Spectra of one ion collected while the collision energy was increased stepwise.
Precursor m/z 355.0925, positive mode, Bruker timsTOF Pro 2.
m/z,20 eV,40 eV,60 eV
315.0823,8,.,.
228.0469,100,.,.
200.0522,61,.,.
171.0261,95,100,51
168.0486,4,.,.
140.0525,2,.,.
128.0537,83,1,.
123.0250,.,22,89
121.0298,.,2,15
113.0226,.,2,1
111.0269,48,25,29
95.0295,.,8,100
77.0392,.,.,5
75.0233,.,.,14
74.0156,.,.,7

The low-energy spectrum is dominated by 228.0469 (C10H8F2NO3+), the high-energy spectrum by 95.0295 (C6H4F+).
- What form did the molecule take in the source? [M+H]+
- Main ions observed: 228.0469 C10H8F2NO3+, 200.0522 C9H8F2NO2+, 95.0295 C6H4F+, 75.0233 C6H3+
- State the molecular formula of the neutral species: C16H16F2N2O3S
- Resolved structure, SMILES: C(=O)(NCC(=O)NCCc1cccs1)c1ccccc1OC(F)F
